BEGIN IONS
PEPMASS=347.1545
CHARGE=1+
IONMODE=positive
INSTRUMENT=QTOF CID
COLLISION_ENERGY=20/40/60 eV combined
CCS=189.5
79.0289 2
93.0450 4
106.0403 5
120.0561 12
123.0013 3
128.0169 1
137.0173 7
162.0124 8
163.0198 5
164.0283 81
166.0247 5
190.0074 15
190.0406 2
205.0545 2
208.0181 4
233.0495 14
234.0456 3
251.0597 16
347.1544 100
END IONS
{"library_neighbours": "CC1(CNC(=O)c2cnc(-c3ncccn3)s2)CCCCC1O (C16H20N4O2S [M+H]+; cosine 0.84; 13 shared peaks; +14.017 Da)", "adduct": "[M+H]+", "candidate_formulas": "C17H22N4O2S (+2.5 ppm), C10H25ClFN6O2P (+6.7 ppm), C20H24FO2P (-7.4 ppm), C22H22N2S (-9.1 ppm); 69 CHNOPSFCl formulas within 10 ppm", "formula": "C17H22N4O2S", "groups": "amide, thiazole, pyrimidine", "smiles": "s1c(C(=O)NCCOC2CCCCC2C)cnc1-c1ncccn1"}
